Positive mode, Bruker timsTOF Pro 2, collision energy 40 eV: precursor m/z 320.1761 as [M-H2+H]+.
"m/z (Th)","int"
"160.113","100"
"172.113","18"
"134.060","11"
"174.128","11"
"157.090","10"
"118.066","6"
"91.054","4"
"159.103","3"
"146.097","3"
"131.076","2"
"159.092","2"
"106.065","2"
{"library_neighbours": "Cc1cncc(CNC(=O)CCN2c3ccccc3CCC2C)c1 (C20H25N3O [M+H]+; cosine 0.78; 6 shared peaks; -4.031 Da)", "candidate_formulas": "C20H23N3O (+1.1 ppm), C17H24FN3O2 (-2.4 ppm), C16H29ClFNO2 (-8.1 ppm), C17H27N3OS (-9.4 ppm); 17 CHNOPSFCl formulas within 10 ppm", "formula": "C20H23N3O", "fragments": "174.128 C12H16N+, 172.113 C12H14N+, 160.113 C11H14N+, 159.103 C11H13N+, 157.090 C11H11N+, 134.060 C8H8NO+, 118.066 C8H8N+, 91.054 C7H7+", "diagnostic_ions": "91.054 = benzyl/tropylium", "smiles": "NC(=O)c1cccc(CN2Cc3ccccc3N3CCCC3C2)c1"}
